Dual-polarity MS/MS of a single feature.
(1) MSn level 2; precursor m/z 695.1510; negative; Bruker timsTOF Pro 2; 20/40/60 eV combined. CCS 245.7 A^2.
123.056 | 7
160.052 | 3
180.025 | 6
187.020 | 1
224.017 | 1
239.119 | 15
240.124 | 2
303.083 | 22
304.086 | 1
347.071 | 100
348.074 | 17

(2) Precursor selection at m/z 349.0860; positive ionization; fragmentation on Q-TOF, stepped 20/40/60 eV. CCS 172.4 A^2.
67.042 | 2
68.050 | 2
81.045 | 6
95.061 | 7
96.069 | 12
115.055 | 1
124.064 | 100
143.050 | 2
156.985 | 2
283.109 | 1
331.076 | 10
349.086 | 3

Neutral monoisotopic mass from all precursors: 348.0791 from 695.1510 as [2M-H]-; 348.0787 from 349.0860 as [M+H]+.
{"formula": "C16H16N2O5S", "fragments": "from the [M+H]+ precursor, 331.076 C16H15N2O4S+; 124.064 C6H8N2O+; 96.069 C5H8N2+; 95.061 C5H7N2+; 81.045 C4H5N2+", "smiles": "Cn1cccc(NS(=O)(=O)c2cc(C(=O)O)cc3c2CCC3)c1=O", "name": "7-[(1-methyl-2-oxo-1,2-dihydropyridin-3-yl)sulfamoyl]-2,3-dihydro-1H-indene-5-carboxylic acid"}
